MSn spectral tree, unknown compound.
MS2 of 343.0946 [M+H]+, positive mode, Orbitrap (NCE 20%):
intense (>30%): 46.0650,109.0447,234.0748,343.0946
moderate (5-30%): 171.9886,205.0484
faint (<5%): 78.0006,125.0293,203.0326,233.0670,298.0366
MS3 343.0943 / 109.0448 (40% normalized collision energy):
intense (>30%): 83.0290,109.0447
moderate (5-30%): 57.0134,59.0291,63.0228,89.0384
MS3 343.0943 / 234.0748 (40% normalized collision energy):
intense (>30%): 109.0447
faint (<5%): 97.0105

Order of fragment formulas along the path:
C15H20FN2O2S2+, minus C8H14N2O2S2 gives C7H6F+
Determine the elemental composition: C15H19FN2O2S2
Structure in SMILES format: CN(C)C(CNS(=O)(=O)Cc1ccc(F)cc1)c1ccsc1
